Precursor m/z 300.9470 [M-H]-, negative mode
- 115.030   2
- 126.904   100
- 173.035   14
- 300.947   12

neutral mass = 301.9552
formula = C9H7IN2O2
fragments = 173.035 C9H5N2O2-; 126.904 I-
neutral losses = HI (hydrogen iodide) to 173.035
diagnostic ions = 126.904 = iodide
groups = ester, methoxy, benzene ring, pyrazole
smiles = c1ccc(C(=O)OC)c2c(I)[nH]nc12
name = Methyl 3-iodo-1H-indazole-4-carboxylate
instrument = Orbitrap ID-X
collision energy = NCE 45%
